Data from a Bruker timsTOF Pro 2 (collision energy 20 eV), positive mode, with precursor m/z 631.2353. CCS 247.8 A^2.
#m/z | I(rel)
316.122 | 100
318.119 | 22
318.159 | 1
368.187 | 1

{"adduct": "[2M+H]+", "neutral_mass": "315.1138", "formula": "C17H18ClN3O", "precursor_ion": "C34H37Cl2N6O2+", "fragments": "316.122 C17H19ClN3O+"}
